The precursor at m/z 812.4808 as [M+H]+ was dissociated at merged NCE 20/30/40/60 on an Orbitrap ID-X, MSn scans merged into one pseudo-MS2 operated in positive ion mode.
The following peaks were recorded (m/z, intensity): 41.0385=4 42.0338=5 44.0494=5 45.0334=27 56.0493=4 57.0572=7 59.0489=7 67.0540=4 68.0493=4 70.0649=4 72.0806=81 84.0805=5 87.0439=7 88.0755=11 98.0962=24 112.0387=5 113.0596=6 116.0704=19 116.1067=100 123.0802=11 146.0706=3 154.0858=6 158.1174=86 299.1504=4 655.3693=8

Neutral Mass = 811.4731
Formula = C43H65N5O10
Fragments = 158.1174 C8H16NO2+, 116.1067 C6H14NO+, 98.0962 C6H12N+, 72.0806 C4H10N+, 45.0334 C2H5O+
Smiles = CCC1OC(=O)C(C)C(=O)C(C)C(OC2OC(C)CC(N(C)C)C2O)C(C)(OC)CC(C)C(=O)C(C)C2N(CCCCn3cnc(-c4cccnc4)c3)C(=O)OC12C
Name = Telithromycin
